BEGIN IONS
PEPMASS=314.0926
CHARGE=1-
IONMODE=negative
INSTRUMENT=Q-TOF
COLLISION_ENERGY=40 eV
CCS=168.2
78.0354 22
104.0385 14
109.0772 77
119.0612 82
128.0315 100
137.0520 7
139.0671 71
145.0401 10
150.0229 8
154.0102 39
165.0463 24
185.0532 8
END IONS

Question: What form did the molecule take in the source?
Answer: [M-H]-
Question: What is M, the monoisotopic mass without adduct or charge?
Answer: 315.0995
Question: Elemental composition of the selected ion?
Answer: C14H12F4N3O-
Question: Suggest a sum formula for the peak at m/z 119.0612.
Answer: C7H7N2-
Question: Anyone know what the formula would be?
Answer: C14H13F4N3O
Question: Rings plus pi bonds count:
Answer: 8
Question: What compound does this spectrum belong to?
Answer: 2-[1-(difluoromethyl)-3,5-dimethyl-1H-pyrazol-4-yl]-N-(3,4-difluorophenyl)acetamide
Question: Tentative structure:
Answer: Cc1nn(C(F)F)c(C)c1CC(=O)Nc1ccc(F)c(F)c1
